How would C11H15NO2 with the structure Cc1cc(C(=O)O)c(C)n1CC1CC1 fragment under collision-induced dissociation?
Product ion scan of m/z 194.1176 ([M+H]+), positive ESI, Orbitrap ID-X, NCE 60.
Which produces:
53.0384:92[C4H5+] 55.0540:999[C4H7+] 65.0383:26 67.0539:36 79.0539:55[C6H7+] 80.0491:51[C5H6N+] 81.0570:158[C5H7N+] 93.0569:37[C6H7N+] 94.0648:71[C6H8N+] 95.0488:22 96.0804:220[C6H10N+] 107.0725:28[C7H9N+] 108.0804:195[C7H10N+] 110.0597:22[C6H8NO+] 120.0805:42[C8H10N+] 122.0597:36[C7H8NO+]
